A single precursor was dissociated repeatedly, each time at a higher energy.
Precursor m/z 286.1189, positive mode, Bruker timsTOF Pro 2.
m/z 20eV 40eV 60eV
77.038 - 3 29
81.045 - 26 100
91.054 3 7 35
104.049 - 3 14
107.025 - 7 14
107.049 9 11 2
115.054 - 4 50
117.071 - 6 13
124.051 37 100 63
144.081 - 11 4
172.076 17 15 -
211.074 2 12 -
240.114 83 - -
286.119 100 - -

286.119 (C15H16N3O3+) rules the low-energy spectrum, and 81.045 (C4H5N2+) rules the high-energy one.
Adduct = [M+H]+
Formula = C15H15N3O3
Smiles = CCC(NC(=O)c1ccnnc1)(C(=O)O)c1ccccc1
